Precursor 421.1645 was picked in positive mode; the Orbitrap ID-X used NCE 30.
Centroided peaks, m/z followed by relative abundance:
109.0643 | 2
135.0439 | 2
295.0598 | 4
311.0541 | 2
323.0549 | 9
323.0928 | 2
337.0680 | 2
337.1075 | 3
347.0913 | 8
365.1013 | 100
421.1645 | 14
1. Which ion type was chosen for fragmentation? [M+H]+
2. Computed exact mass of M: 420.1573
3. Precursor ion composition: C25H25O6+
4. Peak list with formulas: 365.1013 C21H17O6+, 347.0913 C21H15O5+, 337.1075 C20H17O5+, 323.0549 C18H11O6+, 295.0598 C17H11O5+
5. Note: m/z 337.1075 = C20H17O5+
6. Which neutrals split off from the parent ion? C4H8 (butene) to 365.1013
7. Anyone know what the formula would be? C25H24O6
8. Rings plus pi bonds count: 14
9. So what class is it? Flavonoids
10. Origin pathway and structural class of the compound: Shikimates and Phenylpropanoids / Flavonoids
11. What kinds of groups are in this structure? phenol, benzene ring, prenyl
12. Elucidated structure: CC(C)=CCc1c(-c2ccc(O)c3c2OC(C)(C)C=C3)oc2cc(O)cc(O)c2c1=O
13. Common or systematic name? Kuwanon A
14. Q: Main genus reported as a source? Morus
